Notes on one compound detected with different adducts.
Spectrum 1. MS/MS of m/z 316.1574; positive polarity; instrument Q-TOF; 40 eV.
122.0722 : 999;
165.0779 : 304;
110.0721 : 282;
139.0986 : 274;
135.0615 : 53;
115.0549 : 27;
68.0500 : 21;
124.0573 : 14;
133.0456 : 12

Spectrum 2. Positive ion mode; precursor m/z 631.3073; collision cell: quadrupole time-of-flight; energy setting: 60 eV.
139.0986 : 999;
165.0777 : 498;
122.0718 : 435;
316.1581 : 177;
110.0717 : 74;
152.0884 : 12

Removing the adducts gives 315.1501 from 316.1574 as [M+H]+; 315.1500 from 631.3073 as [2M+H]+.
Q: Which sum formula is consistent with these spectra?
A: C16H18FN5O
Q: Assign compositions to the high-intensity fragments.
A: from the [M+H]+ precursor, 165.0779 C7H9N4O+; 135.0615 C9H8F+
Q: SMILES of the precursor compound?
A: N(C(=O)NCc1nnc2n1CCC2)C1(c2ccccc2F)CC1
